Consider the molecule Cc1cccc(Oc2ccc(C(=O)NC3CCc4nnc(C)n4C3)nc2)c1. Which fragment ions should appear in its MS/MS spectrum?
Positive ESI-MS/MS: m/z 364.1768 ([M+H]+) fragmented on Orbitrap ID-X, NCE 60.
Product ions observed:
68.0494|132[C4H6N+] 69.0446|55 95.0603|91[C5H7N2+] 96.0442|106[C5H6NO+] 110.0712|50[C5H8N3+] 128.0619|62 129.0697|651 136.0868|606[C7H10N3+] 156.0806|214[C11H10N+] 169.0522|86[C11H7NO+] 184.0756|291[C12H10NO+] 202.0861|1000
